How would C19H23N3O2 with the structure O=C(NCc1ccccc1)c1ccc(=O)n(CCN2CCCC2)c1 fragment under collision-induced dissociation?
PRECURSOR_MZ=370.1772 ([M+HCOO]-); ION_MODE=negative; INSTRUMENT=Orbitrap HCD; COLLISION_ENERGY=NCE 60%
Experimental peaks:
Mass, intensity %, Annotation
44.9976, 100, 
92.0499, 3, C6H6N-
94.0292, 17, C5H4NO-
120.0448, 7, 
184.0758, 4, 
191.1180, 3, 
227.0816, 3, C13H11N2O2-
